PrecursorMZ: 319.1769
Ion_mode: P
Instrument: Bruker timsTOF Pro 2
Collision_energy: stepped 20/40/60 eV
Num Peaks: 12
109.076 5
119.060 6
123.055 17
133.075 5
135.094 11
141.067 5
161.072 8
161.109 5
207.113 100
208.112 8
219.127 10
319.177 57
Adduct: [M+H]+
Formula: C16H22N4O3
Fragments: 219.127 C11H15N4O+, 207.113 C11H15N2O2+, 161.072 C9H9N2O+, 135.094 C8H11N2+, 123.055 C6H7N2O+
Name: 3-cyclopropyl-1-[(2R,3R)-2-(1-methyl-1H-pyrazol-4-yl)oxane-3-carbonyl]imidazolidin-4-one
Smiles: Cn1cc(C2OCCCC2C(=O)N2CC(=O)N(C3CC3)C2)cn1
